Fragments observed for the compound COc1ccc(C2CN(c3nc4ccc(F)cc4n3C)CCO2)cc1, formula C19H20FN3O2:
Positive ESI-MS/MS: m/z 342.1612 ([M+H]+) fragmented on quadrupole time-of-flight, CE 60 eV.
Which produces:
- s (30-100%): 137.0516 [C7H6FN2+]	149.0516 [C8H6FN2+]	150.0597 [C8H7FN2+]	164.0618 [C8H7FN3+]	165.0703	176.0630 [C9H7FN3+]	282.1042 [C16H13FN3O+]
- m (5-30%): 91.0545 [C7H7+]	107.0491 [C7H7O+]	110.0407	124.0566	136.0443 [C7H5FN2+]	147.0359 [C8H4FN2+]	151.0544	192.0955 [C10H11FN3+]	267.0806
CCS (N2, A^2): 177.6
